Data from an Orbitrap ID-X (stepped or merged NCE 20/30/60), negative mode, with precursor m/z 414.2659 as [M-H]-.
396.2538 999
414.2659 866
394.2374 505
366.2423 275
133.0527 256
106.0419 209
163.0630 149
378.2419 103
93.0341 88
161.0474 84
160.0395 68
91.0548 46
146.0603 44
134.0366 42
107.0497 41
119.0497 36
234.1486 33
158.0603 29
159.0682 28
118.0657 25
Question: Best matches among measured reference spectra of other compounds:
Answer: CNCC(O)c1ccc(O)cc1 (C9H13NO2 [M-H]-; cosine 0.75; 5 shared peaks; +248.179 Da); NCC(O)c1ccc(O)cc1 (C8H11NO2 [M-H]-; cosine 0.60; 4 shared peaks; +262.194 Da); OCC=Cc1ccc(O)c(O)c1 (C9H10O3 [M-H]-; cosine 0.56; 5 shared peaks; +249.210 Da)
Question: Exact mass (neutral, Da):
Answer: 415.2723
Question: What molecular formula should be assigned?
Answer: C25H37NO4
Question: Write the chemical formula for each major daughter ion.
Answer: 396.2538 C25H34NO3-; 378.2419 C25H32NO2-; 366.2423 C24H32NO2-; 163.0630 C9H9NO2-; 133.0527 C8H7NO-; 106.0419 C7H6O-; 93.0341 C6H5O-; 91.0548 C7H7-
Question: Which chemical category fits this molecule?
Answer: Benzyl alcohols
Question: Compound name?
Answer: salmeterol
Question: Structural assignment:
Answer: OCc1cc(C(O)CNCCCCCCOCCCCc2ccccc2)ccc1O
